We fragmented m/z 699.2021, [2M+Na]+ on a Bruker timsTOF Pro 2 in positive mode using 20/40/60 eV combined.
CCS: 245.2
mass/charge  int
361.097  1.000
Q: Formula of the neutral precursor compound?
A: C19H15FN2O3
